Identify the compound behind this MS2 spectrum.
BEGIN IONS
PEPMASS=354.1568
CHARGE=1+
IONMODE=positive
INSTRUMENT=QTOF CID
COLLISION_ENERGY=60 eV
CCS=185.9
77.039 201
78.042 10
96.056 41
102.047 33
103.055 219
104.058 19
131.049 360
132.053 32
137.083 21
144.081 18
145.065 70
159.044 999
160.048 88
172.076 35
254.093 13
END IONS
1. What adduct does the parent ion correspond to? [M+H]+
2. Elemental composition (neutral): C18H19N5O3
3. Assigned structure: CNC(=O)C1Cn2c(C)nnc2CN1C(=O)c1coc2c(C)cccc12
